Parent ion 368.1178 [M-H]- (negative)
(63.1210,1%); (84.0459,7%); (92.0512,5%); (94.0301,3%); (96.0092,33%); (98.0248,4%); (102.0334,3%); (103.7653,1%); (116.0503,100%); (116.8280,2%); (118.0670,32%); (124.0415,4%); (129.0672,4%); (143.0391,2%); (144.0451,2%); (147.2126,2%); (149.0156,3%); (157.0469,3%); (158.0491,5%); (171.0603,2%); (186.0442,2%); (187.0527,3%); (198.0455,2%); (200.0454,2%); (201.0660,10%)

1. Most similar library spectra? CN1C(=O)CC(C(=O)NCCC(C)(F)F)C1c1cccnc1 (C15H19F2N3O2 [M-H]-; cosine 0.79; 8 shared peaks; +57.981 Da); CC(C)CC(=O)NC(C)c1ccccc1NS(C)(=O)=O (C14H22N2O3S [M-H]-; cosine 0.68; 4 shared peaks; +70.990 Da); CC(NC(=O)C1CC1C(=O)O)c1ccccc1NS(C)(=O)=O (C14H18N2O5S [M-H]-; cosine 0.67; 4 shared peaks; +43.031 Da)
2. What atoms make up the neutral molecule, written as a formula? C20H20ClN3O2
3. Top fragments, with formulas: 201.0660 C11H9N2O2-, 124.0415 C6H6NO2-, 118.0670 C8H8N-, 116.0503 C8H6N-, 98.0248 C4H4NO2-, 96.0092 C4H2NO2-, 92.0512 C6H6N-, 84.0459 C4H6NO-
4. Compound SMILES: c1ccncc1C1C(C(=O)NC2CC2c2ccccc2Cl)CC(=O)N1C
5. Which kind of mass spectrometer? Bruker timsTOF Pro 2
6. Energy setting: 60 eV
7. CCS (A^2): 201.8
